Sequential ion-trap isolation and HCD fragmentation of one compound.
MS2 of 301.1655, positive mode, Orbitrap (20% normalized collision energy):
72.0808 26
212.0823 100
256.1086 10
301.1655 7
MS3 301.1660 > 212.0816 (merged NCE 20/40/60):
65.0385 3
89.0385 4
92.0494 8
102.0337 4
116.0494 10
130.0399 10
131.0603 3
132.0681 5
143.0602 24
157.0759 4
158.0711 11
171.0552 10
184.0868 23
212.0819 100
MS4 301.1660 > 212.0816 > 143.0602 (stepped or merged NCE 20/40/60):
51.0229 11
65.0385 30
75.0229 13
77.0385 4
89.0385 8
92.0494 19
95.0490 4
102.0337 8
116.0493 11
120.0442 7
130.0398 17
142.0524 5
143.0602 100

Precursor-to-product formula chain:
C16H21N4O2+ -(C4H11NO)-> C12H10N3O+
{"adduct": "[M+H]+", "formula": "C16H20N4O2", "smiles": "Cc1nn2c3ccccc3n(C)c2c1C(=O)OCCN(C)C"}
